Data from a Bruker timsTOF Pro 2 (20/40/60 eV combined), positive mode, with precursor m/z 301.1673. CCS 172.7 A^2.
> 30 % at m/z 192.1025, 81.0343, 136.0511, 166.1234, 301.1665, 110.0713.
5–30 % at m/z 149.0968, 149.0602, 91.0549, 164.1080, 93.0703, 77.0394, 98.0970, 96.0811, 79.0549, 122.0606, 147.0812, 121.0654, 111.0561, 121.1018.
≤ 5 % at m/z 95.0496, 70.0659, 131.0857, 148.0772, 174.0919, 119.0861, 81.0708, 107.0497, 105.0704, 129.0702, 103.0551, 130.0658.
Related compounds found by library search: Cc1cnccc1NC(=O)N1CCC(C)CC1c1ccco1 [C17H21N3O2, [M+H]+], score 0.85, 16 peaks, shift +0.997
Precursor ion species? [M+H]+
Which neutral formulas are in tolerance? C16H20N4O2 (+4.7 ppm), C12H25FO7 (+5.3 ppm), C13H26F2O3S (+9.8 ppm); 25 CHNOPSFCl formulas within 10 ppm
Predicted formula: C16H20N4O2
Write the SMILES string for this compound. Cc1nnccc1NC(=O)N1CCC(C)CC1c1ccco1
